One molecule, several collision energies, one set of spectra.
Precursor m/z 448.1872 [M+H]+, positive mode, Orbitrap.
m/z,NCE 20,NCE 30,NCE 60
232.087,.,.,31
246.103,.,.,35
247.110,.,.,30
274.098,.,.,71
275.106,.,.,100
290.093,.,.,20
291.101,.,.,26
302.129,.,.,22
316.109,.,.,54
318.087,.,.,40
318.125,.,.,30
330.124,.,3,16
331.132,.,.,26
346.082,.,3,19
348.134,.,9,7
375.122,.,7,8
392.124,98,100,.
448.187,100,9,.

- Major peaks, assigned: 392.124 C21H18N3O5+; 346.082 C19H12N3O4+; 330.124 C20H16N3O2+; 318.125 C19H16N3O2+; 318.087 C18H12N3O3+; 316.109 C19H14N3O2+; 302.129 C19H16N3O+; 290.093 C17H12N3O2+
- Give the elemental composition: C25H25N3O5
- Title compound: Gimatecan
- Best-matching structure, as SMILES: CCC1(O)C(=O)OCc2c1cc1n(c2=O)Cc2c-1nc1ccccc1c2C=NOC(C)(C)C
